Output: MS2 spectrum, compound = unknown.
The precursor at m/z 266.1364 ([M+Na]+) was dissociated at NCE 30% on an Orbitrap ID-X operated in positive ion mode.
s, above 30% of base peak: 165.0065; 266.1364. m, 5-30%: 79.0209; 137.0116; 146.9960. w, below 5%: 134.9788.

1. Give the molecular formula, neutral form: C12H21NO4
2. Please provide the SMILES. CC(=O)NC(C)C(=O)CCCCC(C)C(=O)O
